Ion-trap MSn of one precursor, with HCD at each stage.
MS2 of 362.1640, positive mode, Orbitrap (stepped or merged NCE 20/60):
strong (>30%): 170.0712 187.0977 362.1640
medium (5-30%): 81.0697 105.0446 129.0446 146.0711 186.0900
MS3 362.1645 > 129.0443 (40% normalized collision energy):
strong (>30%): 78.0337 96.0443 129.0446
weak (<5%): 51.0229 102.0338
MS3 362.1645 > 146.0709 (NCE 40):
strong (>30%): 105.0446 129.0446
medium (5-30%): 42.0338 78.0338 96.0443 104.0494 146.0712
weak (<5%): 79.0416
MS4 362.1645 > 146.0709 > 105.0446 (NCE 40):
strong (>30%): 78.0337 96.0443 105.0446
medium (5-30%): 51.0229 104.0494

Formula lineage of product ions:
C17H24N5O2S+ -(C9H16N2O2S)-> C8H8N3+ -(C2H3N)-> C6H5N2+
{"adduct": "[M+H]+", "formula": "C17H23N5O2S", "smiles": "C1CC(CNS(C)(=O)=O)C(Nc2cc(-c3ccccn3)nc(C)n2)C1"}
